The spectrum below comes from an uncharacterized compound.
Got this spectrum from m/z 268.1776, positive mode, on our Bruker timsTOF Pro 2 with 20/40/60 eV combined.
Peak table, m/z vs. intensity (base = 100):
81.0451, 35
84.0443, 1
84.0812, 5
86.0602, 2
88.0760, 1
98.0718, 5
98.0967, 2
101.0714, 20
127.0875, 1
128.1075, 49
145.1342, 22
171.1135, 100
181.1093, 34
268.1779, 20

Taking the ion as [M+H]+, the neutral mass is 268.1776 - 1.0073 = 267.1703 Da.
Within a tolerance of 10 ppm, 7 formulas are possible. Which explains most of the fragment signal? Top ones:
C9H22FN5O3 -1.3 ppm, 49%
C12H21N5O2 +3.0 ppm, 100%
C10H26N3O3P -3.2 ppm, 49%
C7H22ClN9 +6.2 ppm, 41%
C9H25N5O2S -9.6 ppm, 37%
Going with C12H21N5O2 here - most fragments fit it, +3.0 ppm off, RDBE 5.
Fragment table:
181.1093 C8H13N4O+, loss of morpholine (C4H9NO)
171.1135 C8H15N2O2+, loss of C4H7N3
145.1342 C7H17N2O+, loss of C5H5N3O
128.1075 C7H14NO+, loss of C5H8N4O
101.0714 C4H9N2O+, loss of C8H13N3O
98.0718 C4H8N3+, loss of C8H14N2O2
81.0451 C4H5N2+, loss of C8H17N3O2
Matched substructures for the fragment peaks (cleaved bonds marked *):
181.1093 *CC(C)NC(=O)NCc1cc[nH]n1
171.1135 *C(=O)NC(C)CN1CCOCC1
145.1342 *NC(C)CN1CCOCC1
128.1075 *C(C)CN1CCOCC1
Annotated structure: 1-[1-(morpholin-4-yl)propan-2-yl]-3-[(1H-pyrazol-3-yl)methyl]urea (C12H21N5O2), C(C)(CN1CCOCC1)NC(=O)NCc1cc[nH]n1
